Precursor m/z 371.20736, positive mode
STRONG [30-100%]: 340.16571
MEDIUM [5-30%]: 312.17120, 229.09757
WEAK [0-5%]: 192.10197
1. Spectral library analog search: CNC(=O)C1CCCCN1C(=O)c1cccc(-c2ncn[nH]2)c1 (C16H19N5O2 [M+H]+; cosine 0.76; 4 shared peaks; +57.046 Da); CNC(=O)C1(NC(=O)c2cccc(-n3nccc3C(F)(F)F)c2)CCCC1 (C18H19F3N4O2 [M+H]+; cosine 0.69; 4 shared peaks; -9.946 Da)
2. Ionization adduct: [M+H]+
3. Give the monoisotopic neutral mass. 370.2005
4. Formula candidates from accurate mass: C18H28F2N4S (-0.5 ppm), C20H26N4O3 (-1.1 ppm), C15H26F4N4O2 (+2.4 ppm), C13H31FN6OS2 (+4.3 ppm), C14H31ClN4O5 (+4.8 ppm); 27 CHNOPSFCl formulas within 5 ppm
5. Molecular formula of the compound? C20H26N4O3
6. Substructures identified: amide, benzene ring, piperidine, imidazole
7. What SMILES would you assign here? CNC(=O)C1CCCCN1C(=O)c1ccc2c(c1)[nH]c(=O)n2C1CCCC1
8. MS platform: Orbitrap ID-X
9. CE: NCE 15
